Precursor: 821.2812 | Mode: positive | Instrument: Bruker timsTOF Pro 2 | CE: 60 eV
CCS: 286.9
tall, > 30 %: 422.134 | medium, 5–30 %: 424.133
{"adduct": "[2M+Na]+", "formula": "C20H22ClN5O2", "precursor_ion": "C40H44Cl2N10NaO4+"}
